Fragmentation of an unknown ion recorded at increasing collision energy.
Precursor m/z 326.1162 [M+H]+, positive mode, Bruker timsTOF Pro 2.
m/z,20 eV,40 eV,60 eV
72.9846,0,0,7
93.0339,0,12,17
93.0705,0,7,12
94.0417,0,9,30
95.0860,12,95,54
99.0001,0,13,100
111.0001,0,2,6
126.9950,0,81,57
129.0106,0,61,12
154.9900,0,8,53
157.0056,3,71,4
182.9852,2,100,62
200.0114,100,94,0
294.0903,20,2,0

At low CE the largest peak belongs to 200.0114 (C8H7ClNO3+); by high CE, 99.0001 (C5H4Cl+) is largest.
Main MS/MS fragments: 294.0903 C15H17ClNO3+, 200.0114 C8H7ClNO3+, 182.9852 C8H4ClO3+, 157.0056 C7H6ClO2+, 154.9900 C7H4ClO2+, 129.0106 C6H6ClO+, 126.9950 C6H4ClO+, 99.0001 C5H4Cl+
What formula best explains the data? C16H20ClNO4
Proposed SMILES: c12c(Cl)cc(C(=O)NC3(CCOC)CCCC3)cc1OCO2
What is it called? 7-chloro-N-[1-(2-methoxyethyl)cyclopentyl]-1,3-dioxaindane-5-carboxamide
